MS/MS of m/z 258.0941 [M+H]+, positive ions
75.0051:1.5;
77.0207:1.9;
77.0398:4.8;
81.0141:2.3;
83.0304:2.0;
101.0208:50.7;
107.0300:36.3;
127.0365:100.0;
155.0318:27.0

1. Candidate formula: C12H13F2NO3
2. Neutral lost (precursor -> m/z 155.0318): C4H9NO2
3. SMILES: COC(=O)C(C)NC(=O)c1cc(C)c(F)cc1F
4. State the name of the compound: methyl (2R)-2-[(2,4-difluoro-5-methylphenyl)formamido]propanoate
5. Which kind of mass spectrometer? Bruker timsTOF Pro 2
6. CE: 60 eV
7. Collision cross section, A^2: 150.8
